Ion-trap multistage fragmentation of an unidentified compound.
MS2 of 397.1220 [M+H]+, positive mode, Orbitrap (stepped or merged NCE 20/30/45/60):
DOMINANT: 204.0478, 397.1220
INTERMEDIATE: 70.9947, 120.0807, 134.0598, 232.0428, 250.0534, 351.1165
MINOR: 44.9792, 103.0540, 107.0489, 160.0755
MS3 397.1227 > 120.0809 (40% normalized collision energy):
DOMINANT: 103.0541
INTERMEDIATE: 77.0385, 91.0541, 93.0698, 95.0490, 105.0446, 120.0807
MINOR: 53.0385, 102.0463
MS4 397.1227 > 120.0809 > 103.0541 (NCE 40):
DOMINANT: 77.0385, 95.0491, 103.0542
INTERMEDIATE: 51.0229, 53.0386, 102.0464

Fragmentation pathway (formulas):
C21H21N2O4S+ -(C13H11NO4S)-> C8H10N+ -(H3N)-> C8H7+
Question: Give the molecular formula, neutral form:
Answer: C21H20N2O4S
Question: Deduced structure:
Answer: COc1ccccc1-c1nc(CC(=O)NC(Cc2ccccc2)C(=O)O)cs1
